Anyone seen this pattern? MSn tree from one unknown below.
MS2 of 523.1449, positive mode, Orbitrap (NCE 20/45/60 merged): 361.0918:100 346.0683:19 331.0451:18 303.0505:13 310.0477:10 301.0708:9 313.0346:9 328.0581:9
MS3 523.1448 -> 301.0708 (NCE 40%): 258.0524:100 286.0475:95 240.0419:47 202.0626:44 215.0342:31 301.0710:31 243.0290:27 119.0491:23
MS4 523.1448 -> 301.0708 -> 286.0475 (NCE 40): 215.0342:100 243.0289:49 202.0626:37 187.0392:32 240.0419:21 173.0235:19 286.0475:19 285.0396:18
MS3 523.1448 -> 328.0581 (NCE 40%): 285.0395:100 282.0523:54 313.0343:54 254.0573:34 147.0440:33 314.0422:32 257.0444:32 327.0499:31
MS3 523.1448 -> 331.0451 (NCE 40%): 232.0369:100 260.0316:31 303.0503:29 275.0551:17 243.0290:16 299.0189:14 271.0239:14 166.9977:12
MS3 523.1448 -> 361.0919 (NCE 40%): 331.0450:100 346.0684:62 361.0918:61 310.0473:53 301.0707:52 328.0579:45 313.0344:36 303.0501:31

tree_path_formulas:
C24H27O13+ -(C8H14O7)-> C16H13O6+ -(CH3)-> C15H10O6+
C24H27O13+ -(C7H15O6)-> C17H12O7+
C24H27O13+ -(C8H16O5)-> C16H11O8+
C24H27O13+ -(C6H10O5)-> C18H17O8+
Q: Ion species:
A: [M+H]+
Q: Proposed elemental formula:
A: C24H26O13
Q: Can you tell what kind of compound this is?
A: Phenylpropanoids and polyketides > Isoflavonoids > Isoflavonoid O-glycosides
Q: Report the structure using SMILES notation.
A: COc1cc(OC)c(-c2coc3cc(OC4OC(CO)C(O)C(O)C4O)c(OC)c(O)c3c2=O)cc1O
